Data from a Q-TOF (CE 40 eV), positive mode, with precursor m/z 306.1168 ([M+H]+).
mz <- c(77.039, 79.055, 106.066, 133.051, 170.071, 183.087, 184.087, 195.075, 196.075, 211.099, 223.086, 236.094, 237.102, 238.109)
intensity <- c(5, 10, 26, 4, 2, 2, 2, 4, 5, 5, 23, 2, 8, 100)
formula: C14H13F2N5O
fragments: 238.109 C13H12N5+, 133.051 C6H5N4+, 106.066 C7H8N+
groups: aniline nitrogen, benzene ring, pyrazole, pyrimidine
smiles: Cc1ccc(Nc2ncnc3c2cnn3C)cc1OC(F)F
